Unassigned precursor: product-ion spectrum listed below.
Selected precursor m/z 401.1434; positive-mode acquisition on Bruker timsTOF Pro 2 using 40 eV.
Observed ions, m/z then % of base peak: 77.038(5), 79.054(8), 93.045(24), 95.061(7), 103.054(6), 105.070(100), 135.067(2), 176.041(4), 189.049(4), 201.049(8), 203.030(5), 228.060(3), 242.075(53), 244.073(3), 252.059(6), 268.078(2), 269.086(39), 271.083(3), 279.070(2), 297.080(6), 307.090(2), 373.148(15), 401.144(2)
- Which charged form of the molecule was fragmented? [M+H]+
- Top-ranked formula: C23H20N4OS
- Elucidated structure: Cc1nccc(C(=O)N(CCc2ccccc2)c2nc(-c3ccccc3)cs2)n1
